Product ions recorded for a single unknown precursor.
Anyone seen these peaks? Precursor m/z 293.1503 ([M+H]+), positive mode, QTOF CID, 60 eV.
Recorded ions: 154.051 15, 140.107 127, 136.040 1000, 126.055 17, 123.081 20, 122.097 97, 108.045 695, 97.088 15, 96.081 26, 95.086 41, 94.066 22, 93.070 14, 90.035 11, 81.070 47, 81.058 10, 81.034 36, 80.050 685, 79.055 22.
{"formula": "C15H20N2O4", "smiles": "Cc1ccc(C(=O)N2CCCCC2CCC(=O)O)c(=O)[nH]1"}
